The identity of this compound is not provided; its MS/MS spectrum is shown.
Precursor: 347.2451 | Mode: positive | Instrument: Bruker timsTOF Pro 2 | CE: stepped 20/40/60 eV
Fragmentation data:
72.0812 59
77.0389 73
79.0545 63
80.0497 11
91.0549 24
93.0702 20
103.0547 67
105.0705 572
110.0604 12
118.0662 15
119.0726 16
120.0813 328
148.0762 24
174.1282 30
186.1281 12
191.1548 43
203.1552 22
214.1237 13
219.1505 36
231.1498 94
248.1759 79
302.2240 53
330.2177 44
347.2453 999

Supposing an [M+H]+ ion, M works out to 347.2451 - 1.0073 = 346.2378 Da.
16 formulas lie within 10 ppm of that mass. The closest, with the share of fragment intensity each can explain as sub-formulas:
C19H30N4O2 +2.7 ppm, 99%
C12H27FN10O +7.2 ppm, 92%
C24H30N2 -8.9 ppm, 78%
C17H29F3N4 +9.8 ppm, 78%
Best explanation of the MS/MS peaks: C19H30N4O2 (+2.7 ppm, RDBE 7).
Product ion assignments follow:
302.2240 C18H28N3O+, loss of formamide (or NH3 + CO) (CH3NO)
248.1759 C14H22N3O+, loss of C5H9NO
231.1498 C14H19N2O+, loss of C5H12N2O
120.0813 C8H10N+, loss of C11H21N3O2
105.0705 C8H9+, loss of C11H22N4O2
103.0547 C8H7+, loss of C11H24N4O2
79.0545 C6H7+, loss of C13H24N4O2
77.0389 C6H5+, loss of C13H26N4O2; phenyl
72.0812 C4H10N+, loss of C15H21N3O2; valine immonium
Interpreted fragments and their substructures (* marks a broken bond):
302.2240 *C1CCCN(Cc2cccc(CNC(=O)C(N)C(C)C)c2)C1
248.1759 *NCc1cccc(CN2CCCC(C(N)=O)C2)c1
231.1498 *Cc1cccc(CN2CCCC(C(N)=O)C2)c1
120.0813 *Cc1cccc(CN*)c1
It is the C19H30N4O2 compound drawn as CC(C)C(N)C(=O)NCc1cccc(CN2CCCC(C(N)=O)C2)c1.
